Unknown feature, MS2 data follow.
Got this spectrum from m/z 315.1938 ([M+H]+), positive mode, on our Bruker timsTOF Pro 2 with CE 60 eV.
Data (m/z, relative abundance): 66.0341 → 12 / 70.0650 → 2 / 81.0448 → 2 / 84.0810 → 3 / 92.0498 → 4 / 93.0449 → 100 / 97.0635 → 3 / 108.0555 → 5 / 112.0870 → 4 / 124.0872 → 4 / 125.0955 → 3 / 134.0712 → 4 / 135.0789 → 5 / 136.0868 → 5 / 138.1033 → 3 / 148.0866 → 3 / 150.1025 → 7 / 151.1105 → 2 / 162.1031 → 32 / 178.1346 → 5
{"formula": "C16H22N6O", "groups": "amide; piperidine", "smiles": "n1ccnc(C(=O)N2CCCCC2c2n[nH]c(C(C)C)n2)c1C"}
